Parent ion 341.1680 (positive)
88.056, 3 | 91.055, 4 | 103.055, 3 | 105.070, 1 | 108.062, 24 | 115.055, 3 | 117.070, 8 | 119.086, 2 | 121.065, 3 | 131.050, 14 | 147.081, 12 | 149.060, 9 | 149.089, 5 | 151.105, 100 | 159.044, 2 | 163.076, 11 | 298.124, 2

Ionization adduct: [M+H]+
Possible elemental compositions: C10H22F2N8OS (+0.6 ppm), C17H22F2N2O3 (+2.6 ppm), C15H24F4N2S (+3.2 ppm), C10H19F3N8O2 (+7.1 ppm), C16H30ClFO2S (-9.4 ppm); 45 CHNOPSFCl formulas within 10 ppm
Composition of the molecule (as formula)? C17H22F2N2O3
Assign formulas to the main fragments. 151.105 C6H13F2N2+, 149.089 C6H11F2N2+, 149.060 C9H9O2+, 108.062 C4H8F2N+, 91.055 C7H7+
Elucidated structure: COC(=O)c1ccc(CCC(=O)N2CCN(CC(F)F)CC2)cc1
Which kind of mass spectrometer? Bruker timsTOF Pro 2
Collision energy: 40 eV
CCS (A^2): 170.6
